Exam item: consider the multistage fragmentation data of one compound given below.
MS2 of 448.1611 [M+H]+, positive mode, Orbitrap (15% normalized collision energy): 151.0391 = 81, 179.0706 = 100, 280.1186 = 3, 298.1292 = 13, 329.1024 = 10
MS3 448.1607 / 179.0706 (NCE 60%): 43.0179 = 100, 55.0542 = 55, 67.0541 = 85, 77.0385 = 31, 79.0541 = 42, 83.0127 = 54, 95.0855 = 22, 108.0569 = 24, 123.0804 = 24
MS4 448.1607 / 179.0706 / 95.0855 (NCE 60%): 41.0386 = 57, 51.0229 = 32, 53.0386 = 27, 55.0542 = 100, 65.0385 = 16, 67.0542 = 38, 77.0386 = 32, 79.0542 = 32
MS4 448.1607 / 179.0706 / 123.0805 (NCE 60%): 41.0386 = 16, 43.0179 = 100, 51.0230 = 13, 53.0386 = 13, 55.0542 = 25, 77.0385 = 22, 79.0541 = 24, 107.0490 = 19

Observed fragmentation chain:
C22H26NO9+, minus C12H15NO6 gives C10H11O3+, minus C3O3 gives C7H11+
C22H26NO9+, minus C12H15NO6 gives C10H11O3+, minus C2O2 gives C8H11O+
{"formula": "C22H25NO9", "smiles": "O(C(=O)c1c(C)c(C)c(O)c(C)c1O)c1cc(C)c(C(=O)NC(C(=O)O)C(C)O)c(O)c1"}
